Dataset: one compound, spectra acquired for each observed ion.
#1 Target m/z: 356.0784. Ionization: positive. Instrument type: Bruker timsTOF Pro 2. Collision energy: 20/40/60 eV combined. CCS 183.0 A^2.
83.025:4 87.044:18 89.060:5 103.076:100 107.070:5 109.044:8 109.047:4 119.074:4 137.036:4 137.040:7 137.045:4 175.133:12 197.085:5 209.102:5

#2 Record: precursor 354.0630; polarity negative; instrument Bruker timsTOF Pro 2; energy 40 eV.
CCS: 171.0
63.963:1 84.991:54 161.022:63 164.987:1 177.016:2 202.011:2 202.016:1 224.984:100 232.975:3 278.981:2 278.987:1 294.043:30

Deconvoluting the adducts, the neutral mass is 355.0711 from 356.0784 as [M+H]+; 355.0703 from 354.0630 as [M-H]-.
What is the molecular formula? C13H16F3NO5S
Fragment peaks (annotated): from the [M+H]+ precursor, 103.076 C5H11O2+
Record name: methyl 3-methyl-2-[4-(trifluoromethoxy)benzenesulfonamido]butanoate
SMILES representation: COC(=O)C(NS(=O)(=O)c1ccc(OC(F)(F)F)cc1)C(C)C
